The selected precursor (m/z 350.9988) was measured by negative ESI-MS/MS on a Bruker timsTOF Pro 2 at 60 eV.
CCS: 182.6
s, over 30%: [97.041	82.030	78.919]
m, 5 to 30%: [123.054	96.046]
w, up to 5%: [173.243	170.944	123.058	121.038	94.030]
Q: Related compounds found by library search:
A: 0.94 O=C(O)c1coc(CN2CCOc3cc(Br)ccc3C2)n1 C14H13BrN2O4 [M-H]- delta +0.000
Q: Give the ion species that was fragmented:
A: [M-H]-
Q: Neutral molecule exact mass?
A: 352.0059
Q: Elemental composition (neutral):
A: C14H13BrN2O4
Q: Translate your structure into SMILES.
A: O=C(O)c1coc(CN2CCOc3ccc(Br)cc3C2)n1
